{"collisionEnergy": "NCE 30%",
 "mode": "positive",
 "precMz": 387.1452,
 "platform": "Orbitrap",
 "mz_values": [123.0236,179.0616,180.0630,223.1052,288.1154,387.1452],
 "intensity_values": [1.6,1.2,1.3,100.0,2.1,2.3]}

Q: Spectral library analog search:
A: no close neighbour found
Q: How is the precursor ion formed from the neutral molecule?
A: [M+H]+
Q: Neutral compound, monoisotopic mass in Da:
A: 386.1366
Q: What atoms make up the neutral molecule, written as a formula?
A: C17H18F4N4O2
Q: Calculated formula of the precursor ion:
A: C17H19F4N4O2+
Q: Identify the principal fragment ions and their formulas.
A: 223.1052 C9H14F3N2O+
Q: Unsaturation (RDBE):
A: 9
Q: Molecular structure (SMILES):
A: C(NC(=O)C1CCN(Cc2noc(-c3ccc(F)cc3)n2)CC1)C(F)(F)F
